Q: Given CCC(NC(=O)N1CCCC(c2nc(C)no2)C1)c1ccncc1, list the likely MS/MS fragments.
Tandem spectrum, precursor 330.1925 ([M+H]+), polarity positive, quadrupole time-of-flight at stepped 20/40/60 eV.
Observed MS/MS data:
79.043 20
82.066 5
83.025 10
84.082 5
92.050 5
106.053 15
120.081 15
134.048 26
135.092 3
139.087 23
151.087 5
163.087 57
166.099 3
168.114 30
194.093 58
330.193 100
CCS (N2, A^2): 178.9
